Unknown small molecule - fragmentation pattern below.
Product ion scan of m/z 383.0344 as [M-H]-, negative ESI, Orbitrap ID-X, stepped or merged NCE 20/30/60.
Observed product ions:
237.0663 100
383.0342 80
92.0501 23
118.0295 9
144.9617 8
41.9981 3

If [M-H]- is correct, the neutral compound is 383.0344 + 1.0073 = 384.0417 Da.
Formula: C20H14Cl2N2O2, -4.1 ppm, RDBE 14 (one of 116 candidates at 5 ppm).
What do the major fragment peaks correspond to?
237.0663 C14H9N2O2-, loss of C6H4Cl2
144.9617 C6H3Cl2-, loss of C14H10N2O2
118.0295 C7H4NO-, loss of C13H9Cl2NO
92.0501 C6H6N-, loss of C14H7Cl2NO2
41.9981 CNO-, loss of C19H13Cl2NO; cyanate
Fragments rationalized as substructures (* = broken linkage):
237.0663 *C(=O)Nc1ccc(C(=O)Nc2ccccc2)cc1
144.9617 *c1ccc(Cl)cc1Cl
118.0295 *C(=O)Nc1ccccc1
92.0501 *Nc1ccccc1
Structure: O=C(Nc1ccc(C(=O)Nc2ccccc2)cc1)c1ccc(Cl)cc1Cl (C20H14Cl2N2O2).
